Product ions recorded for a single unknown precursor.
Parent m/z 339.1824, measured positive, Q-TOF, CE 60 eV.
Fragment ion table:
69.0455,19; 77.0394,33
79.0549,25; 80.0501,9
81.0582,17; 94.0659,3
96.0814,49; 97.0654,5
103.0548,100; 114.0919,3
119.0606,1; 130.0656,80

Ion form [M+H]+; neutral M computed as 339.1824 - 1.0073 = 338.1751.
38 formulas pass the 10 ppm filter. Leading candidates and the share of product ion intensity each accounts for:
C12H22N10S +0.5 ppm, 100%
C19H22N4O2 +2.5 ppm, 100%
C14H23ClN8 +5.0 ppm, 100%
C14H20F2N8 -8.2 ppm, 100%
C17H21F3N4 +9.7 ppm, 100%
The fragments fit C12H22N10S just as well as C19H22N4O2, but the true formula is C19H22N4O2 (+2.5 ppm, RDBE 11).
Can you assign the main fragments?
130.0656 C9H8N+, loss of C10H15N3O2
103.0548 C8H7+, loss of C11H16N4O2
97.0654 C6H9O+, loss of C13H14N4O
96.0814 C6H10N+, loss of C13H13N3O2
81.0582 C5H7N+, loss of C14H16N3O2
80.0501 C5H6N+, loss of C14H17N3O2
79.0549 C6H7+, loss of C13H16N4O2
77.0394 C6H5+, loss of C13H18N4O2; phenyl
69.0455 C3H5N2+, loss of C16H18N2O2
For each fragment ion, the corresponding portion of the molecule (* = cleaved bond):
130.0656 *Cc1ccccc1CC#N
103.0548 *Cc1ccccc1C*
97.0654 *CC1CC(*)C(O)C1
79.0549 *c1ccccc1*
Final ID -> N#CCc1ccccc1CC(=O)NC1CC(Cn2ccnc2)CC1O | C19H22N4O2
